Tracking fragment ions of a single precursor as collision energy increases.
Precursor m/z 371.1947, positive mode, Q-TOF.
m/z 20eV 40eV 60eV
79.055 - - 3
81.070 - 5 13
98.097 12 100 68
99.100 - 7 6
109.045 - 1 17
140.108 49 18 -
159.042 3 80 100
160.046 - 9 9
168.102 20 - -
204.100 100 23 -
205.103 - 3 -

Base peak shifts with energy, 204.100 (C10H13F3N+) first, then 159.042 (C8H6F3+) at the top of the ramp.
1. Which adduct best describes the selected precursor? [M+H]+
2. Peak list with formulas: 204.100 C10H13F3N+, 168.102 C9H14NO2+, 159.042 C8H6F3+, 140.108 C8H14NO+, 109.045 C7H6F+, 98.097 C6H12N+, 81.070 C6H9+
3. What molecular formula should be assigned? C19H25F3N2O2
4. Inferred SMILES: c1cc(CN(CC)C(=O)C(CC2CCC2)NC(C)=O)ccc1C(F)(F)F
